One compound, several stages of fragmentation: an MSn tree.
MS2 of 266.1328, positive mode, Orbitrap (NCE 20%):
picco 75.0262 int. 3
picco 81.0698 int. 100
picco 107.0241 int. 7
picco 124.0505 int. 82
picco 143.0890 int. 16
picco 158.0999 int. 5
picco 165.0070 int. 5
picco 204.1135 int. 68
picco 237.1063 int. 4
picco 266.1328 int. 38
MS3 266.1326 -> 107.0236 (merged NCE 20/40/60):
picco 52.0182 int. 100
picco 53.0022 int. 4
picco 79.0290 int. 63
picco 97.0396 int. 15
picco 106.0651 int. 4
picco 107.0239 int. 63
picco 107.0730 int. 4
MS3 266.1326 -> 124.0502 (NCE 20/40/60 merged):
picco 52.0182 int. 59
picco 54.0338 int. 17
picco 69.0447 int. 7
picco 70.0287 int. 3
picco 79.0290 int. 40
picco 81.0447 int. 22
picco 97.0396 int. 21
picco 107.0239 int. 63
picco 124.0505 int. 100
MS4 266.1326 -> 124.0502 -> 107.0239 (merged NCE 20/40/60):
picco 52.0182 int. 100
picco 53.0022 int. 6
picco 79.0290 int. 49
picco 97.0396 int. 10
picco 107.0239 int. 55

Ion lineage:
C13H20N3OS+ -(C8H17NS)-> C5H3N2O+
C13H20N3OS+ -(C8H14S)-> C5H6N3O+ -(H3N)-> C5H3N2O+
Identify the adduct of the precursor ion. [M+H]+. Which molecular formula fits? C13H19N3OS. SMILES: CCSC1CCCC(NC(=O)c2cncnc2)C1.
